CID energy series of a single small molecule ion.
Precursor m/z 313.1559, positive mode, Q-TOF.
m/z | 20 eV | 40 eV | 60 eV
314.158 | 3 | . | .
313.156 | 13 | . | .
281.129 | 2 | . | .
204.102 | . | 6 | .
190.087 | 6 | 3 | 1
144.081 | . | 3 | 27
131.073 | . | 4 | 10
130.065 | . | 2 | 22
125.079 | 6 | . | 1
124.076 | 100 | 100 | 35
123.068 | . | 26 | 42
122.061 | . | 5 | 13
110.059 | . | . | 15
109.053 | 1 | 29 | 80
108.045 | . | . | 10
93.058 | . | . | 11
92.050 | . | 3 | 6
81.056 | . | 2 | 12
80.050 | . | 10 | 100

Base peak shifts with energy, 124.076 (C7H10NO+) first, then 80.050 (C5H6N+) at the top of the ramp.
- Adduct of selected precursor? [M+H]+
- Key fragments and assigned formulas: 144.081 C10H10N+, 130.065 C9H8N+, 124.076 C7H10NO+, 123.068 C7H9NO+, 122.061 C7H8NO+, 109.053 C6H7NO+, 93.058 C6H7N+, 80.050 C5H6N+
- What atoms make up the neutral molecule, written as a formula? C18H20N2O3
- Which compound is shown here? methyl 1-[(5-methoxypyridin-3-yl)methyl]-1,2,3,4-tetrahydroquinoline-5-carboxylate
- Proposed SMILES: COC(=O)c1cccc2c1CCCN2Cc1cncc(OC)c1
